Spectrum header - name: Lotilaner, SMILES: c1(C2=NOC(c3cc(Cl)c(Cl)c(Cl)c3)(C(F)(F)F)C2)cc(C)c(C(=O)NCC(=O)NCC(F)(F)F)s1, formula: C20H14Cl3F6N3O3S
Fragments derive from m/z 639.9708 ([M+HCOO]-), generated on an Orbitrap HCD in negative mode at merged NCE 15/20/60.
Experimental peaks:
Tall [> 30 %] | 593.9631 [C20H13Cl3F6N3O3S-]; 181.0228; 161.0167 [C5H3F2N2O2-]
Short [≤ 5 %] | 573.9575; 136.0224 [C7H6NS-]; 134.0058; 70.9956; 68.9953 [CF3-]; 65.9988 [C3NO-]
